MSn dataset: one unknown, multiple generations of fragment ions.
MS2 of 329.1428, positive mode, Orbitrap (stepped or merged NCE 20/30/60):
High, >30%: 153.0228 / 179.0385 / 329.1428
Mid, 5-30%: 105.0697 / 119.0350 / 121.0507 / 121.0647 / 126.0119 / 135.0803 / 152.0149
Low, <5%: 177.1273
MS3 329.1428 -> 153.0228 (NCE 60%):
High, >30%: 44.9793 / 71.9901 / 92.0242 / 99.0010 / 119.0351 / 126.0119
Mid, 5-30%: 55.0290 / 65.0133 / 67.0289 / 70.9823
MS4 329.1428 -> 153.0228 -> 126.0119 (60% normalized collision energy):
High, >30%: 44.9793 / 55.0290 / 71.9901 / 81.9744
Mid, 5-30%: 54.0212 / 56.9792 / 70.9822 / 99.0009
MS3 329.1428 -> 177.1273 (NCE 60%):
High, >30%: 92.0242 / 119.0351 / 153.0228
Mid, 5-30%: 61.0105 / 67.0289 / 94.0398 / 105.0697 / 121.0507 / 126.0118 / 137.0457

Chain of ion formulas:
C17H21N4OS+ -(C12H16O)-> C5H5N4S+ -(CHN)-> C4H4N3S+
C17H21N4OS+ -(C5H4N4S)-> C12H17O+
ADDUCT	[M+H]+
FORMULA	C17H20N4OS
SMILES	Cc1ccc(C(C)C)c(OCCSc2ncnc3nc[nH]c23)c1
